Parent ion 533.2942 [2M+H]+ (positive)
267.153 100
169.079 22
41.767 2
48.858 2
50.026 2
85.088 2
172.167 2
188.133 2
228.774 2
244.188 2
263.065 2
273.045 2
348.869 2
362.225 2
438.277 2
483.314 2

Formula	C14H19FN2O2
Smiles	O=C(NCc1cccc(F)c1)NC1CCC(O)CC1
Instrument	Bruker timsTOF Pro 2
Collision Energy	40 eV
Ccs	234.4
